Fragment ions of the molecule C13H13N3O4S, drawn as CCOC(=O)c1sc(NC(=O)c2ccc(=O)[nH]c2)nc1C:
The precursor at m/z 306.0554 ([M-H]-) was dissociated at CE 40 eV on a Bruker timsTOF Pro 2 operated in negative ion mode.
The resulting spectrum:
94.0309 (117); 111.0029 (112); 113.0181 (42); 119.0257 (413); 138.9980 (104); 162.0313 (999); 185.0387 (24); 234.0333 (24); 263.0514 (38)
CCS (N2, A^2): 173.7
